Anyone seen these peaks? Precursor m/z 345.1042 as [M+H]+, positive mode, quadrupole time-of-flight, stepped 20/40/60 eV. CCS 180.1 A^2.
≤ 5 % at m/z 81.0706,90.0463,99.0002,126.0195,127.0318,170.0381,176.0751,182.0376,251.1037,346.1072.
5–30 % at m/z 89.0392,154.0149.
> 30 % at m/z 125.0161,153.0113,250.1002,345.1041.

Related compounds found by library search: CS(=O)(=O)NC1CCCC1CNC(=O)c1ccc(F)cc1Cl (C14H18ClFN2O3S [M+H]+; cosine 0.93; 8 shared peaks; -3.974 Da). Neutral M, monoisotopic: 344.0961. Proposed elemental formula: C15H21ClN2O3S. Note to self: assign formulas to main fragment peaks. 250.1002 C14H17ClNO+, 182.0376 C9H9ClNO+, 89.0392 C7H5+. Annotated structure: Cc1cc(Cl)cc(C(=O)NCC2CCCC2NS(C)(=O)=O)c1. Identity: 3-chloro-N-[(2-methanesulfonamidocyclopentyl)methyl]-5-methylbenzamide.
